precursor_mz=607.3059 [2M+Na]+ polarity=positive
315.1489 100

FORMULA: C16H21FN2O2
INSTRUMENT: Bruker timsTOF Pro 2
COLLISION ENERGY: 20/40/60 eV combined
CCS: 238.4
